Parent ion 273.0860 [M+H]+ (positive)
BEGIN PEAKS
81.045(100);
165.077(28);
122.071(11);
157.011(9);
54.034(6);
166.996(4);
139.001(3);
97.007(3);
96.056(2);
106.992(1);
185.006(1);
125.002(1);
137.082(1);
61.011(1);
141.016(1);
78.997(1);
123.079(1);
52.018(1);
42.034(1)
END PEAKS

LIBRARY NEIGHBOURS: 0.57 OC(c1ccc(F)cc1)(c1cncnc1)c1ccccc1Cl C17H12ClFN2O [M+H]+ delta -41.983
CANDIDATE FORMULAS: C9H13ClN6O2 (-0.5 ppm), C9H21ClN2OS2 (+1.3 ppm), C8H21N2O2PS2 (+1.9 ppm), C14H15ClF2O (+2.8 ppm), C6H14ClFN6O3 (-4.7 ppm); 15 CHNOPSFCl formulas within 5 ppm
FORMULA: C9H13ClN6O2
FRAGMENTS: 165.077 C7H9N4O+; 122.071 C6H8N3+
CLASS: Pyrimidines and pyrimidine derivatives
GROUPS: urea, pyrimidine
NAME: Nimustine
SMILES: Cc1ncc(CNC(=O)N(CCCl)N=O)c(N)n1
INSTRUMENT: Orbitrap ID-X
COLLISION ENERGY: NCE 60
